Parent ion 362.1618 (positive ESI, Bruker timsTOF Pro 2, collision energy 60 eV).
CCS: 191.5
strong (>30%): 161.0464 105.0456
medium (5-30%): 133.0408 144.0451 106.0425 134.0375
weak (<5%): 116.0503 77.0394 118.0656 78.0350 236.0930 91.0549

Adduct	[M+H]+
Neutral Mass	361.1539
Precursor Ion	C20H20N5O2+
Fragments	161.0464 C7H5N4O+; 144.0451 C9H6NO+; 118.0656 C8H8N+; 116.0503 C8H6N+; 77.0394 C6H5+
Diagnostic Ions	77.0394 = phenyl
Formula	C20H19N5O2
Smiles	Cc1onc(-c2ccccc2)c1C(=O)Nc1cnc2c(cnn2C(C)C)c1
Name	5-methyl-3-phenyl-N-[1-(propan-2-yl)-1H-pyrazolo[3,4-b]pyridin-5-yl]-1,2-oxazole-4-carboxamide
